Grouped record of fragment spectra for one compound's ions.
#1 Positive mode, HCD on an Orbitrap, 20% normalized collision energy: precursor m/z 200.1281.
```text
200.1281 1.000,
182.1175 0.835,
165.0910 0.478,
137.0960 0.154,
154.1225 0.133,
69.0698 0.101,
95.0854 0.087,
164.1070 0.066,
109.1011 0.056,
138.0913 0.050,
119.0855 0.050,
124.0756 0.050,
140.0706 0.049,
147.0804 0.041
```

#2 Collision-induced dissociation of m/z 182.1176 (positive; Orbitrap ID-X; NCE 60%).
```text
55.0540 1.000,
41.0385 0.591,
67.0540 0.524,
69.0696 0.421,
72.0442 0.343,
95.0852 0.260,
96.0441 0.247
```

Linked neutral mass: 199.1208 from 200.1281 as [M+H]+; 199.1209 from 182.1176 as [M+H-H2O]+
1. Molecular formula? C10H17NO3
2. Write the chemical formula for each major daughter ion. from the [M+H]+ precursor, 182.1175 C10H16NO2+; 165.0910 C10H13O2+; 154.1225 C9H16NO+; 137.0960 C9H13O+; 69.0698 C5H9+
3. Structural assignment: CC(C)CC1CC(C(=O)O)CC(=O)N1
